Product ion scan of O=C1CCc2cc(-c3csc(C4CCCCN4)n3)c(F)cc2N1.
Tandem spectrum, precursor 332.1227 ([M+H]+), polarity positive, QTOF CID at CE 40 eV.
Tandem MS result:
strong (>30%): 84.0808 [C5H10N+] 249.0497 [C12H10FN2OS+]
medium (5-30%): 207.0390 [C10H8FN2S+] 251.0472
weak (<5%): 195.0391 202.0325 222.0388 229.0444
